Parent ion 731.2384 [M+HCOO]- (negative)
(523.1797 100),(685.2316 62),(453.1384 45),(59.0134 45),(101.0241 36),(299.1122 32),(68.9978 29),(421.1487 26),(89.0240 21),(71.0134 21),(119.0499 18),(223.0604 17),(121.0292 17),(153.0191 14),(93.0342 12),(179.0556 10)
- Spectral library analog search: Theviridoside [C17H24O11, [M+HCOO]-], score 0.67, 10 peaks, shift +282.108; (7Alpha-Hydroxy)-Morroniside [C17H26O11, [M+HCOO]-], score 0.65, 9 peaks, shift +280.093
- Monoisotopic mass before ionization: 686.2422
- Assigned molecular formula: C31H42O17
- For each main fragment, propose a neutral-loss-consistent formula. 685.2316 C31H41O17-; 523.1797 C25H31O12-; 453.1384 C21H25O11-
- Which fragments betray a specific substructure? 59.0134 = acetate or sugar cross-ring ion
- Please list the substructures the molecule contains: ester, phenol, alcohol, methoxy, glycoside, benzene ring
- Inferred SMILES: CC=C1C(OC2OC(CO)C(O)C(O)C2O)OC=C(C(=O)OC)C1CC(=O)OCC1OC(OCCc2ccc(O)cc2)C(O)C(O)C1O
- What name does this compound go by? Nuezhenide
- Which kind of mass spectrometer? Orbitrap ID-X
- Energy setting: merged NCE 15/20/60
